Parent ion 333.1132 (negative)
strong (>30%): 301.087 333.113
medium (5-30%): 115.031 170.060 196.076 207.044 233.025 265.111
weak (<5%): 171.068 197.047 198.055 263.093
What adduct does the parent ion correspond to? [M-H]-. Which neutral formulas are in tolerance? C21H18O4 (-0.1 ppm), C16H19ClN4O2 (+2.5 ppm), C8H24Cl2N8S (-5.1 ppm), C11H21F3N2O4S (+9.2 ppm), C17H22N2OS2 (+9.3 ppm); 76 CHNOPSFCl formulas within 10 ppm. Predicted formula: C16H19ClN4O2. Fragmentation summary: 301.087 C15H14ClN4O-, 233.025 C10H6ClN4O-, 207.044 C9H8ClN4-, 198.055 C12H8NO2-, 197.047 C10H5N4O-, 196.076 C13H10NO-, 171.068 C9H7N4-, 170.060 C11H8NO-. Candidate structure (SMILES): COCCC1(C(=O)Nc2ccc(-c3n[nH]c(C)n3)c(Cl)c2)CC1. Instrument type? Bruker timsTOF Pro 2. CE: 20/40/60 eV combined. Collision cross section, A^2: 185.1.
